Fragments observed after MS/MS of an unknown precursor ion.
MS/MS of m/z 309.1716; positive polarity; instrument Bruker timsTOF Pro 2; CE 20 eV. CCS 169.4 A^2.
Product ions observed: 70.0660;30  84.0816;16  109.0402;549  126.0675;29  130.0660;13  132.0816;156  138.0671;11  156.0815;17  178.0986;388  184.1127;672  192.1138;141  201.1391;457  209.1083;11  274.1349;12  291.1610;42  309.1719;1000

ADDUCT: [M+H]+
NEUTRAL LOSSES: H2O (water) to 291.1610
FORMULA: C18H20N4O
SMILES: O=C(Cc1ncc[nH]1)N1CCCCC1c1cc2ccccc2[nH]1
